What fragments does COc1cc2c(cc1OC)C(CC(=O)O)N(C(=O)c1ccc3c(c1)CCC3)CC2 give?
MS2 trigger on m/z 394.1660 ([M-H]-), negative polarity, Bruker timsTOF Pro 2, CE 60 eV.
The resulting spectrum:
0-5%: 105.0349 [C7H5O-]. 5-30%: 146.0374 [C9H6O2-], 162.0681 [C10H10O2-]. 30-100%: 147.0450 [C9H7O2-].
CCS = 205.0
